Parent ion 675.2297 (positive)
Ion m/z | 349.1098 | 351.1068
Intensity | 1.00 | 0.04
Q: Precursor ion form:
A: [2M+Na]+
Q: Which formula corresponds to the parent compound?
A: C17H18N4OS
Q: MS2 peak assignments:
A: 349.1098 C17H18N4NaOS+
Q: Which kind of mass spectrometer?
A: Bruker timsTOF Pro 2
Q: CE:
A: stepped 20/40/60 eV
Q: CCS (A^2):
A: 233.8
